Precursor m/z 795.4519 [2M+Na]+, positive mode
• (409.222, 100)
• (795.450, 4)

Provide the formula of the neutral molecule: C21H30N4O3. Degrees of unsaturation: 9. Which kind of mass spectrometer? Bruker timsTOF Pro 2. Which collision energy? 20 eV. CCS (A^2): 274.6.
